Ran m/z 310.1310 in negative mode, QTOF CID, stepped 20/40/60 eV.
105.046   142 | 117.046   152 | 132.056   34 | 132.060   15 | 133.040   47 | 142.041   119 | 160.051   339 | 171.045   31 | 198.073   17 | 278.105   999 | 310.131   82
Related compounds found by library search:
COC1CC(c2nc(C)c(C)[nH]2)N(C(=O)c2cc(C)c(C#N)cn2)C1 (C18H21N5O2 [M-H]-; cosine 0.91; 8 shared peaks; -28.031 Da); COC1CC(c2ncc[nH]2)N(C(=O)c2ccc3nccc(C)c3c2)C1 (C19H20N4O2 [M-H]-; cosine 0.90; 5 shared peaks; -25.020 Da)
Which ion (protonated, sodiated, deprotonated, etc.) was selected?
[M-H]-
If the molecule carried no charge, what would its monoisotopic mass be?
311.1382
Write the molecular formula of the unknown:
C16H17N5O2
Which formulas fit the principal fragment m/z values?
278.105 C15H12N5O-; 160.051 C8H6N3O-; 142.041 C8H4N3-; 133.040 C7H5N2O-; 132.056 C7H6N3-; 117.046 C7H5N2-; 105.046 C6H5N2-
Putative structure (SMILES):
COC1CC(c2ncc[nH]2)N(C(=O)c2ccc(C#N)c(C)n2)C1
